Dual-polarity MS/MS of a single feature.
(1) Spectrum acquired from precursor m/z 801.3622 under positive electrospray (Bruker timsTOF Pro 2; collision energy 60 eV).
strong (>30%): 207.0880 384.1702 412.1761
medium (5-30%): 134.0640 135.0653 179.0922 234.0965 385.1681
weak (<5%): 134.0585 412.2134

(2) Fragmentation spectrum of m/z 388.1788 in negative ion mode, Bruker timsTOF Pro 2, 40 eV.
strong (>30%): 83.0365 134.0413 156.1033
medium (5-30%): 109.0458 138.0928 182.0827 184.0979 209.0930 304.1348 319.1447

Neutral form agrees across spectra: 389.1865 from 801.3622 as [2M+Na]+, 389.1861 from 388.1788 as [M-H]-.
{"formula": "C19H24FN5O3", "fragments": "from the [M-H]- precursor, 156.1033 C8H14NO2-, 138.0928 C8H12NO-, 134.0413 C8H5FN-, 109.0458 C7H6F-, 83.0365 C2H3N4-", "smiles": "Cc1nnnn1C(Cc1ccc(F)cc1)C(=O)N1CCCC(CCC(=O)O)C1", "name": "3-{1-[3-(4-fluorophenyl)-2-(5-methyl-1H-1,2,3,4-tetrazol-1-yl)propanoyl]piperidin-3-yl}propanoic acid"}
